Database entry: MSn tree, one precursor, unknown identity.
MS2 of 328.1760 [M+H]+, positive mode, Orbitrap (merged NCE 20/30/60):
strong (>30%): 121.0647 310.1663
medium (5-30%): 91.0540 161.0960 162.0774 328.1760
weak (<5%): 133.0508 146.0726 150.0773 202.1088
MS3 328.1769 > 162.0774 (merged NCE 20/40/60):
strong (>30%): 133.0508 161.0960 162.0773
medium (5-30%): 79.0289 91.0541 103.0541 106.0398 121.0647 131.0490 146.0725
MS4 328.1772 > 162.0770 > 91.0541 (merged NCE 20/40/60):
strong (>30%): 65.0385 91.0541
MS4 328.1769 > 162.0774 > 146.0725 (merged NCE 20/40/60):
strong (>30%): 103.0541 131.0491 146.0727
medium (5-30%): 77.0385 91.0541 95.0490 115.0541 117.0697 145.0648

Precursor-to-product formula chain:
C17H22N5O2+ -(C10H14O2)-> C7H8N5+ -(HN5)-> C7H7+
1. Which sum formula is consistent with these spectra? C17H21N5O2
2. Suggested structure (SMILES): COc1ccc(CC(C)(O)CNc2ncnc3c2ncn3C)cc1
